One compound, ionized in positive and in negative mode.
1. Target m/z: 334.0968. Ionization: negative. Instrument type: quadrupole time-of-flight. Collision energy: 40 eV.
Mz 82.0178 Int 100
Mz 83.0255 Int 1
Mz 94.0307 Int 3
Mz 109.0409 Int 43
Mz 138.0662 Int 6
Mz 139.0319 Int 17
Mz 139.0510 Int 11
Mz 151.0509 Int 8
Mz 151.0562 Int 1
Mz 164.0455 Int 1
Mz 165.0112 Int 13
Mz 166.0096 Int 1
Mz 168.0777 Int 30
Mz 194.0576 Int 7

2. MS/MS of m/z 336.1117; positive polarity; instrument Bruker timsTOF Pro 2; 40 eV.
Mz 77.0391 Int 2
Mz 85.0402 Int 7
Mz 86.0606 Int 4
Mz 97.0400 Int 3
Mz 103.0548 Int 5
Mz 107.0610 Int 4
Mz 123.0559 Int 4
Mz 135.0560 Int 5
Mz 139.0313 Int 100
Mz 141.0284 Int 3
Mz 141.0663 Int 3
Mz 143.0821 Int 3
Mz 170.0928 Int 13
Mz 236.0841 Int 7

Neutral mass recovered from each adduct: 335.1041 from 334.0968 as [M-H]-, 335.1044 from 336.1117 as [M+H]+.
Formula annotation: C16H18ClN3O3
Fragmentation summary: from the [M-H]- precursor, 168.0777 C7H10N3O2-, 165.0112 C9H6ClO-, 139.0510 C6H7N2O2-, 139.0319 C8H8Cl-, 109.0409 C5H5N2O-
Name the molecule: 2-(2-chloro-3-methylphenyl)-N-[(3S,4S)-4-(1H-pyrazol-4-yloxy)oxolan-3-yl]acetamide
Give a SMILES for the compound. Cc1cccc(CC(=O)NC2COCC2Oc2cn[nH]c2)c1Cl
